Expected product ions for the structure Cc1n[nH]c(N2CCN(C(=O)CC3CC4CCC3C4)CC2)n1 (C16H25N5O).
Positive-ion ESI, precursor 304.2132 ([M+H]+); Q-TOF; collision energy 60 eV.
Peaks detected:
Big peaks [> 30 %]: 125.083 [C5H9N4+]
Mid-size peaks [5–30 %]: 67.055 [C5H7+]	81.070 [C6H9+]	82.041 [C3H4N3+]	95.086 [C7H11+]	99.067 [C3H7N4+]	109.102 [C8H13+]	168.125 [C7H14N5+]
Small peaks [≤ 5 %]: 70.065 [C4H8N+]	79.055 [C6H7+]	91.055 [C7H7+]	109.052 [C4H5N4+]	111.067 [C4H7N4+]	166.109 [C7H12N5+]
